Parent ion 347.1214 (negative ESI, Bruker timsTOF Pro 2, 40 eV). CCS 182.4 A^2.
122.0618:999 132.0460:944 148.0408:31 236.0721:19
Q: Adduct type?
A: [M-H]-
Q: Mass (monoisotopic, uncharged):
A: 348.1285
Q: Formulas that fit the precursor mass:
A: C18H18F2N2O3 (+0.4 ppm), C20H22ClFO2 (-1.6 ppm), C10H23ClF2N6OS (-6.9 ppm), C11H21N6O5P (-7.0 ppm); 84 CHNOPSFCl formulas within 10 ppm
Q: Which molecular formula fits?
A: C18H18F2N2O3
Q: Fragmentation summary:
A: 148.0408 C8H6NO2-; 132.0460 C8H6NO-
Q: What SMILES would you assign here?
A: c1cccc(CCNC(=O)C(=O)Nc2c(C)cccc2OC(F)F)c1
